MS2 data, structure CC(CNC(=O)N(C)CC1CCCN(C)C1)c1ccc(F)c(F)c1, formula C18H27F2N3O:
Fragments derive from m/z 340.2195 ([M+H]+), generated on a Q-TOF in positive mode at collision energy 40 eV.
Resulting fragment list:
m/z 98.097; 4 (C6H12N+) / 110.097; 30 (C7H12N+) / 112.113; 100 (C7H14N+) / 127.036; 5 (C7H5F2+) / 143.155; 36 (C8H19N2+) / 169.133; 2 (C9H17N2O+)
